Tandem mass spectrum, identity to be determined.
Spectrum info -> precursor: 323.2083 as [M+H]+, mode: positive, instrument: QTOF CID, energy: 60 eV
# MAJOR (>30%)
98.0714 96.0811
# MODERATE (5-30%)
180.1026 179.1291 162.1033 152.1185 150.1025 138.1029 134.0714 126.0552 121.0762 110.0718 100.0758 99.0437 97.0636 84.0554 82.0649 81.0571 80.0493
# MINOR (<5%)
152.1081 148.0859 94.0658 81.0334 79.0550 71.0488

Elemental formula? C16H26N4O3
Can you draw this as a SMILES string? CCOC1CC(C(=O)N2CCCC(O)(Cc3nncn3C)C2)C1
